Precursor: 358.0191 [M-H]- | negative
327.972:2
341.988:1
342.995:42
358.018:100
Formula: C16H14BrN3O2. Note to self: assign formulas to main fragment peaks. 342.995 C15H10BrN3O2-. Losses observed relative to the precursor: CH3 (a methyl radical) to 342.995. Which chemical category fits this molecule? Organoheterocyclic compounds > Diazanaphthalenes > Benzodiazines. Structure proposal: COc1cc2ncnc(Nc3cccc(Br)c3)c2cc1OC. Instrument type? Orbitrap ID-X. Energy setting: NCE 20.
